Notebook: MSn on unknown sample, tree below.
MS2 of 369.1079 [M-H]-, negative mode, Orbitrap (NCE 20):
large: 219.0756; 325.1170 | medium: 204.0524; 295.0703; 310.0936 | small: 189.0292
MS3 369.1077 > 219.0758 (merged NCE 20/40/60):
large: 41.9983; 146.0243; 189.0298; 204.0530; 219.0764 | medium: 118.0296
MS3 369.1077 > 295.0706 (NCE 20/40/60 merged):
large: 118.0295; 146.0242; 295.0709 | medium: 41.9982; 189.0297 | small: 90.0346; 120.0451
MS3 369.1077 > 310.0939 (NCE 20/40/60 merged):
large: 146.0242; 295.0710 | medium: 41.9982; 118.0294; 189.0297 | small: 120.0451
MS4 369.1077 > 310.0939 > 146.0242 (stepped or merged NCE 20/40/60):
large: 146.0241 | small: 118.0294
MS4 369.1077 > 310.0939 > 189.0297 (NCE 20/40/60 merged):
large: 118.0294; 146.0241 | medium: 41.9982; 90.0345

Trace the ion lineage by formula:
C19H17N2O6- -(C8H6O3)-> C11H11N2O3-
C19H17N2O6- -(C3H6O2)-> C16H11N2O4-
C19H17N2O6- -(C2H3O2)-> C17H14N2O4- -(C9H10NO2)-> C8H4NO2-
1. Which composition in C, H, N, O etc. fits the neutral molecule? C19H18N2O6
2. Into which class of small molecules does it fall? Carboxylic acids and derivatives
3. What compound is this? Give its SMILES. c1cc(O)ccc1C(NC(=O)c1cc2c(OC)ccc(OC)c2[nH]1)C(=O)O
